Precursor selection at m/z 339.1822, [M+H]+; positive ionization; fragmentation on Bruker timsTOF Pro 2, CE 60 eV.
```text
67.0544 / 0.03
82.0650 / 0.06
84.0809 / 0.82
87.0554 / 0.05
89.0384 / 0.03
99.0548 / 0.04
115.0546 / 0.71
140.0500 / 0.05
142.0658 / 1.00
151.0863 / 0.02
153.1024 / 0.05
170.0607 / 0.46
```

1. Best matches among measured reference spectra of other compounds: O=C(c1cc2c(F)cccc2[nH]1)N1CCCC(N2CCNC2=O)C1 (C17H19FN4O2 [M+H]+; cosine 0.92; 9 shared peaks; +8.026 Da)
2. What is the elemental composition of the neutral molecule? C19H22N4O2
3. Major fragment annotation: 170.0607 C11H8NO+; 142.0658 C10H8N+; 84.0809 C5H10N+
4. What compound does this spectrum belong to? 1-{1-[2-(quinolin-3-yl)acetyl]piperidin-3-yl}imidazolidin-2-one
5. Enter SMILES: O=C(Cc1cnc2ccccc2c1)N1CCCC(N2CCNC2=O)C1
